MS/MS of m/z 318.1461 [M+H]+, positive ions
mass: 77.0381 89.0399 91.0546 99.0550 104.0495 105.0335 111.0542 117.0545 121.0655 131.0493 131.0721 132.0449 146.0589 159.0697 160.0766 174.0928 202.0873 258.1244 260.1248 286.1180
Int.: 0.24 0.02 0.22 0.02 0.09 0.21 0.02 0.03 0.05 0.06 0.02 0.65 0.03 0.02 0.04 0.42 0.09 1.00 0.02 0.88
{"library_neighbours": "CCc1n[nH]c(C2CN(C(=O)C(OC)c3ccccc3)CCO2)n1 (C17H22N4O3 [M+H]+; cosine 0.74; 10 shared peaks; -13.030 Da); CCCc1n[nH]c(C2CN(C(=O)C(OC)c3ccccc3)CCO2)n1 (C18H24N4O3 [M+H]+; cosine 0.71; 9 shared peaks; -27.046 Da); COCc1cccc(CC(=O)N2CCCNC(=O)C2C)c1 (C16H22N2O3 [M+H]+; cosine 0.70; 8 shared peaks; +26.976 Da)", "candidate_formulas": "C15H24ClNO4 (-1.8 ppm), C16H19N3O4 (+4.0 ppm), C17H20FN3S (+8.3 ppm); 40 CHNOPSFCl formulas within 10 ppm", "formula": "C16H19N3O4", "name": "2-methoxy-1-[2-(5-methyl-1,3,4-oxadiazol-2-yl)morpholin-4-yl]-2-phenylethan-1-one", "smiles": "COC(C(=O)N1CCOC(c2nnc(C)o2)C1)c1ccccc1", "instrument": "Bruker timsTOF Pro 2", "collision_energy": "stepped 20/40/60 eV", "ccs": "169.5"}
